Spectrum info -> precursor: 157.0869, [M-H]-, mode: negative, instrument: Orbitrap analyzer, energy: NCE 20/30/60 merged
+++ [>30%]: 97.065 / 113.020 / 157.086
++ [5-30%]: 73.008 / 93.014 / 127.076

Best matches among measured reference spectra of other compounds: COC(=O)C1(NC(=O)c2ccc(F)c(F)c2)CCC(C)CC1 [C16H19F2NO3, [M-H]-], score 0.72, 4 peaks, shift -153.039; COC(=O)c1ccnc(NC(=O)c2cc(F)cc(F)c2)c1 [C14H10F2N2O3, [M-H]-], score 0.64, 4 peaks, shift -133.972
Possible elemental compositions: C8H14O3 (-0.7 ppm)
Give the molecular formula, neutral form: C8H14O3
Annotation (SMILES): C(C)(C)CC1(C(=O)O)COC1
